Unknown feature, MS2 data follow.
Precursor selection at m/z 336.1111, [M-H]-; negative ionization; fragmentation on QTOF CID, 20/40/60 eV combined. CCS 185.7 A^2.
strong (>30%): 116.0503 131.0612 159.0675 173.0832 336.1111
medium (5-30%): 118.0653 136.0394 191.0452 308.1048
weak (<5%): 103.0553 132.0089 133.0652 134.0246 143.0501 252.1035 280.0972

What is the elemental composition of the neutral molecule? C17H15N5O3. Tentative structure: Cc1ccccc1-c1nnn(CC(=O)Nc2ccc3c(c2)OCO3)n1.
